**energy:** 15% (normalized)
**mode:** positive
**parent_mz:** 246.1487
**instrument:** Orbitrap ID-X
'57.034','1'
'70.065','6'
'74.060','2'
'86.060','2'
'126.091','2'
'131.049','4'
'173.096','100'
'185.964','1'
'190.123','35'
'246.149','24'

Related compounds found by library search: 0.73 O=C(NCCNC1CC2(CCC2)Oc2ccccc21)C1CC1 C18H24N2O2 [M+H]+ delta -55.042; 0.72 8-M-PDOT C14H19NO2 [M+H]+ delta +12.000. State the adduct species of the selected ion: [M+H]+. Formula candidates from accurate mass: C15H19NO2 (-0.6 ppm), C10H20ClN5 (+2.9 ppm), C8H19N7S (-3.4 ppm), C10H19F4NO (+4.7 ppm). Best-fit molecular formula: C15H19NO2. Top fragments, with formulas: 190.123 C12H16NO+; 173.096 C12H13O+; 131.049 C9H7O+; 70.065 C4H8N+. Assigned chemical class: Organoheterocyclic compounds / Coumarans. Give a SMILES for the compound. CCC(=O)NCC1CC1c1cccc2c1CCO2. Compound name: Tasimelteon.
